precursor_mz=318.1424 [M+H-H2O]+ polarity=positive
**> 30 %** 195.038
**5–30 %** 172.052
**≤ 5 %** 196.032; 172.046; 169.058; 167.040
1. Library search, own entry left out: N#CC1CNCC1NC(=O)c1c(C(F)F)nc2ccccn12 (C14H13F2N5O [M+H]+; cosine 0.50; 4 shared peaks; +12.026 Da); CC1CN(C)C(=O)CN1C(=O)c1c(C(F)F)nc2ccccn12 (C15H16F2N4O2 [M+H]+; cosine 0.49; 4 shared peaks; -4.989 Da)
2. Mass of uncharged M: 335.1445
3. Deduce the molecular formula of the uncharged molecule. C17H19F2N3O2
4. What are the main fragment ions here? 195.038 C9H5F2N2O+; 172.052 C9H6N3O+
5. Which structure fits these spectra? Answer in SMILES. O=C(NCC1(C2(O)CCC2)CC1)c1c(C(F)F)nc2ccccn12
6. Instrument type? Bruker timsTOF Pro 2
7. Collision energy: 40 eV
8. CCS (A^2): 167.8
